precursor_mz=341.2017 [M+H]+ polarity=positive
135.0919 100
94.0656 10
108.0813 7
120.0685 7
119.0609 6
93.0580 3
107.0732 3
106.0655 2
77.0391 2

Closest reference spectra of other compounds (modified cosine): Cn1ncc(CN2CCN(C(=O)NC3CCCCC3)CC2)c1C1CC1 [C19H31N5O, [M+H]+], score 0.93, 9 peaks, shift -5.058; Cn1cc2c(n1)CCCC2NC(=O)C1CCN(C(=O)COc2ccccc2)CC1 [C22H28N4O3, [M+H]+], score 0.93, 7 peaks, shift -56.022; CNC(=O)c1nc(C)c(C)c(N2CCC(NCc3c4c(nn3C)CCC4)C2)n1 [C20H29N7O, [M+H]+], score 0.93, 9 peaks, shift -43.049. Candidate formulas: C16H28N4O2S (+3.3 ppm), C12H28N4O7 (-4.0 ppm), C9H25FN10OS (+7.8 ppm); 32 CHNOPSFCl formulas within 10 ppm. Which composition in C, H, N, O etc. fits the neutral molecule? C16H28N4O2S. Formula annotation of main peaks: 135.0919 C8H11N2+; 108.0813 C7H10N+; 94.0656 C6H8N+. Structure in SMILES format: O=S(C)(=O)N(C)CC1CCCN(Cc2cnn(C)c2C2CC2)C1. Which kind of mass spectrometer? Bruker timsTOF Pro 2. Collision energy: 40 eV. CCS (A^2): 178.1.
